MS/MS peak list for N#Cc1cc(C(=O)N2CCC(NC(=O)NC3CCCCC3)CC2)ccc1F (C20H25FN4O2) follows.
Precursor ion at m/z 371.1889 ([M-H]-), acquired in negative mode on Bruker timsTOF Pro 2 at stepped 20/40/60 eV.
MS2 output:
{"masses": [246.106, 120.025, 371.193, 100.019, 100.021],
 "heights": [100, 45, 24, 13, 3]}
CCS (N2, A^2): 201.6
